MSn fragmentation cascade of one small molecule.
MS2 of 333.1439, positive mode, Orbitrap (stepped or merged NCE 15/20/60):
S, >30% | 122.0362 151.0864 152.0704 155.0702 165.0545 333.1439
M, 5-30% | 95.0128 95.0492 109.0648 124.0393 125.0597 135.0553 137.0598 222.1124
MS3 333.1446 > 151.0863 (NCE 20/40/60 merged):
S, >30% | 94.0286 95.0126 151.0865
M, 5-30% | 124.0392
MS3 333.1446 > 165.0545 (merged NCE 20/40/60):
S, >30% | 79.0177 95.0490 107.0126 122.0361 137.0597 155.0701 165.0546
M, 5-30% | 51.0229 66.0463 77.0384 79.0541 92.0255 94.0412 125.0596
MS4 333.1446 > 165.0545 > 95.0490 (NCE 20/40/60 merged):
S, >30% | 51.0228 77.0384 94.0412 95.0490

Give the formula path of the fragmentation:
C17H21N2O5+ -(C9H10O4)-> C8H11N2O+
C17H21N2O5+ -(C8H12N2O2)-> C9H9O3+ -(C3H2O2)-> C6H7O+
Question: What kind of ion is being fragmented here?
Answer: [M+H]+
Question: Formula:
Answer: C17H20N2O5
Question: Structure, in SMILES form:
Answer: COc1cc(OC)cc(C(=O)NCCCNC(=O)c2ccco2)c1
